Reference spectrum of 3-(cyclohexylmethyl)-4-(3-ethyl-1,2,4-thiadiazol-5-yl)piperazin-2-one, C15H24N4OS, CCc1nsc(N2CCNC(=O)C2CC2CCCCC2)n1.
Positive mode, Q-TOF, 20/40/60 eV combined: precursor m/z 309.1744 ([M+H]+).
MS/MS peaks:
74.0070 48
83.0865 30
88.0225 45
98.0607 23
101.0175 103
102.0251 26
127.0332 25
130.0440 59
152.1440 162
156.0596 807
180.1389 24
264.1536 21
281.1802 747
309.1759 999
